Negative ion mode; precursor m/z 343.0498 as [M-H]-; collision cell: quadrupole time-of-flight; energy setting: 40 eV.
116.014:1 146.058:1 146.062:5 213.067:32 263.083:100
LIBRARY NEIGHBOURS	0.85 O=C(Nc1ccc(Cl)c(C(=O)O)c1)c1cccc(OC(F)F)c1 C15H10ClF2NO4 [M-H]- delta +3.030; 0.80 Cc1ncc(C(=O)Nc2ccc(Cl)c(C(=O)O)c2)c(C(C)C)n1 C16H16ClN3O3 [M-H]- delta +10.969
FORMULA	C17H13ClN2O4
FRAGMENTS	263.083 C16H11N2O2-, 146.062 C9H8NO-
SMILES	O=C1CCc2cc(C(=O)Nc3ccc(Cl)c(C(=O)O)c3)ccc2N1
